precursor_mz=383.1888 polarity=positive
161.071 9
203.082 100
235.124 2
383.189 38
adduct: [M+H]+
candidate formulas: C20H30O5S (+0.3 ppm), C22H27N2O2P (+1.3 ppm), C21H23FN4O2 (+2.7 ppm), C11H27ClN10OS (+9.6 ppm); 75 CHNOPSFCl formulas within 10 ppm
formula: C21H23FN4O2
smiles: Cn1c(=O)n(CCC(=O)N2CCNCC2c2cccc(F)c2)c2ccccc21
instrument: Bruker timsTOF Pro 2
collision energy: 20 eV
ccs: 189.9
